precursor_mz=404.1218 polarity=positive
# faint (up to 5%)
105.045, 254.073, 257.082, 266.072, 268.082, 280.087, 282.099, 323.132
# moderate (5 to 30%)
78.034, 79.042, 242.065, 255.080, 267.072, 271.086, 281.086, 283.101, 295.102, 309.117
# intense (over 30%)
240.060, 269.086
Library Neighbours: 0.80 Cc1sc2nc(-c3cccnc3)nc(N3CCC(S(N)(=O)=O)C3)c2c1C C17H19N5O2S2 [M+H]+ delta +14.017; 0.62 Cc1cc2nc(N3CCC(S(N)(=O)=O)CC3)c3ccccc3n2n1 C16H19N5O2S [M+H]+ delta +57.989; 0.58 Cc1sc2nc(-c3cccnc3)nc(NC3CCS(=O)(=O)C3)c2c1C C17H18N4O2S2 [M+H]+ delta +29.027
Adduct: [M+H]+
Formula: C18H21N5O2S2
Precursor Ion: C18H22N5O2S2+
Fragments: 309.117 C17H17N4S+, 283.101 C15H15N4S+, 281.086 C15H13N4S+, 269.086 C14H13N4S+, 267.072 C11H15N4S2+, 240.060 C13H10N3S+, 79.042 C5H5N+, 78.034 C5H4N+
Rdbe: 11
Groups: sulfonamide; pyridine; piperidine; thiophene; pyrimidine
Smiles: Cc1c(C)sc2nc(-c3cccnc3)nc(N3CCC(S(N)(=O)=O)CC3)c12
Instrument: Bruker timsTOF Pro 2
Collision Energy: 60 eV
Ccs: 196.0
